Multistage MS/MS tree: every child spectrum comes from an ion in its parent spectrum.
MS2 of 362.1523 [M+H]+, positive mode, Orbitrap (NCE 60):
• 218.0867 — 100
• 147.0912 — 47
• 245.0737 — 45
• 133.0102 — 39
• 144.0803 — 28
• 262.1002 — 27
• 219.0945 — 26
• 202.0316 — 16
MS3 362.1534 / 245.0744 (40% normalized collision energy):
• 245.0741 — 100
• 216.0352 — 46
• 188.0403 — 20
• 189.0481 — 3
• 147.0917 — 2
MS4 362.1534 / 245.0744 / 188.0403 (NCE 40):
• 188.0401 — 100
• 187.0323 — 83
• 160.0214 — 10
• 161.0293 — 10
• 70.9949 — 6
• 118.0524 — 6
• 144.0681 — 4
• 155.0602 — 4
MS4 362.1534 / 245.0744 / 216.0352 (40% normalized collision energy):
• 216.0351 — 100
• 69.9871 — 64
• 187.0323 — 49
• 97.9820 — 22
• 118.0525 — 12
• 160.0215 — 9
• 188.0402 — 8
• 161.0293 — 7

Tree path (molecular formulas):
C18H24N3O3S+, minus C5H11NO2 gives C13H13N2OS+, minus C3H5O gives C10H8N2S+
C18H24N3O3S+, minus C5H11NO2 gives C13H13N2OS+, minus C2H5 gives C11H8N2OS+
1. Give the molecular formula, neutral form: C18H23N3O3S
2. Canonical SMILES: CCCc1cc(-c2nc(CC(=O)NC(C(=O)O)C(C)C)cs2)ccn1
